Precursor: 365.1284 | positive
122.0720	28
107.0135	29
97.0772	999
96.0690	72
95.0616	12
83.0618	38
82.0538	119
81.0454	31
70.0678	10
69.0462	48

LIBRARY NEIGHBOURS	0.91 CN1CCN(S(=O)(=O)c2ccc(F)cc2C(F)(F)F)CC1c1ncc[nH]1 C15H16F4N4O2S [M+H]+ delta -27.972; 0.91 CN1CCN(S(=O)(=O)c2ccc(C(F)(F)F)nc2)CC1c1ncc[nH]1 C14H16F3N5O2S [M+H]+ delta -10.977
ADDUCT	[M+H]+
FORMULA	C16H20N4O4S
SMILES	CN1CCN(S(=O)(=O)c2cccc3c2OCCO3)CC1c1ncc[nH]1
NAME	4-(2,3-dihydro-1,4-benzodioxine-5-sulfonyl)-2-(1H-imidazol-2-yl)-1-methylpiperazine
INSTRUMENT	Bruker timsTOF Pro 2
COLLISION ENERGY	60 eV
CCS	179.2
